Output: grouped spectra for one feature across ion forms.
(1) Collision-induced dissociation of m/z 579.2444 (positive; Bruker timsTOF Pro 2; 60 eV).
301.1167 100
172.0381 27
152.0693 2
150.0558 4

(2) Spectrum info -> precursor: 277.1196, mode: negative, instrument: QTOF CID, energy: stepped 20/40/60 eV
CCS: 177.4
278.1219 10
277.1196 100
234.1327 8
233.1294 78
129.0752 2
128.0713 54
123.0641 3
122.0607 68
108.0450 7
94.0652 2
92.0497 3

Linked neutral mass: 278.1276 from 579.2444 as [2M+Na]+, 278.1269 from 277.1196 as [M-H]-
1. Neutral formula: C14H18N2O4
2. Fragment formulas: from the [2M+Na]+ precursor, 301.1167 C14H18N2NaO4+; 172.0381 C8H7NNaO2+; 150.0558 C8H8NO2+
3. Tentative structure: Cc1cccn(CC(=O)N2CCCC(C(=O)O)C2)c1=O
4. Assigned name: 1-[2-(3-methyl-2-oxo-1,2-dihydropyridin-1-yl)acetyl]piperidine-3-carboxylic acid
